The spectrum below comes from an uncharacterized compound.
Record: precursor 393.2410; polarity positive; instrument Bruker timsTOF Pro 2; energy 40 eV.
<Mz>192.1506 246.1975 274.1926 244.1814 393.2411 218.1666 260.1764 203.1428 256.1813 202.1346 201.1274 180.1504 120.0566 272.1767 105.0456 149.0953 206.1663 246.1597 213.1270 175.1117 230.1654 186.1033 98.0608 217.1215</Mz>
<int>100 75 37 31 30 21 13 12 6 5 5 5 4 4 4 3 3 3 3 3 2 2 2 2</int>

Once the [M+H]+ adduct is accounted for, M = 393.2410 - 1.0073 = 392.2337 Da.
49 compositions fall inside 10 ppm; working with C22H28N6O (+3.2 ppm; RDBE 12).
Identify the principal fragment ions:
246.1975 C15H24N3+, loss of C7H5N3O
244.1814 C15H22N3+, loss of C7H7N3O
218.1666 C13H20N3+, loss of C9H9N3O
202.1346 C12H16N3+, loss of C10H13N3O
192.1506 C11H18N3+, loss of C11H11N3O
Rough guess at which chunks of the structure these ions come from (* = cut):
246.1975 *C1CCN(c2nc(C)c(CC(C)C)c(C)n2)CC1
244.1814 *C1CCN(c2nc(C)c(CC(C)C)c(C)n2)CC1
202.1346 *Cc1c(C)nc(N2CCC(*)CC2)nc1C
Result: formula C22H28N6O, SMILES Cc1nc(N2CCC(c3nc(-c4ccccn4)no3)CC2)nc(C)c1CC(C)C
